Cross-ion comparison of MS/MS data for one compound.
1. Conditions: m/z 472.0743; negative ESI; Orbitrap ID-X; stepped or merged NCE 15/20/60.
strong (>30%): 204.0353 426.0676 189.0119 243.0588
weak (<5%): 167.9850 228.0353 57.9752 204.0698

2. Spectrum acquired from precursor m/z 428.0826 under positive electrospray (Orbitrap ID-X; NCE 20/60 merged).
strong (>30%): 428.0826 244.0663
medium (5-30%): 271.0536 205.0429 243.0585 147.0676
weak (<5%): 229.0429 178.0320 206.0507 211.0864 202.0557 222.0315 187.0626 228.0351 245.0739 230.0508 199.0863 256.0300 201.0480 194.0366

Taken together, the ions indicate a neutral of 427.0761 from 472.0743 as [M+HCOO]-, 427.0753 from 428.0826 as [M+H]+.
{"formula": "C21H18ClN3O3S", "fragments": "from the [M+H]+ precursor, 271.0536 C14H11N2O2S+, 243.0585 C13H11N2OS+, 229.0429 C12H9N2OS+, 202.0557 C11H10N2S+", "smiles": "c1cc(-c2cn3c(CC(=O)Nc4ccc(OC)c(Cl)c4)csc3n2)ccc1OC"}
